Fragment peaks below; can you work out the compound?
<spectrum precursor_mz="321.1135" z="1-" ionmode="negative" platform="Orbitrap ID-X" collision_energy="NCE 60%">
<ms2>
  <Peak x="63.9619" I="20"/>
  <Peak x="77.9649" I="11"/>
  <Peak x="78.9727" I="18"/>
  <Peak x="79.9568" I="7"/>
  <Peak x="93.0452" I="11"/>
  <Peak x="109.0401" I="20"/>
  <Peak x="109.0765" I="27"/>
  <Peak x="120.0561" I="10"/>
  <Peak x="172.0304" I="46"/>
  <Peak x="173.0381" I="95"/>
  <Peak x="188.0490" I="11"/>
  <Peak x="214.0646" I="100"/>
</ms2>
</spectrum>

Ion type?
[M-H]-
Which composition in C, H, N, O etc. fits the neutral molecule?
C13H18N6O2S
Identify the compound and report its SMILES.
Cc1nn(C)c(C)c1S(=O)(=O)NC1CN(c2cnccn2)C1
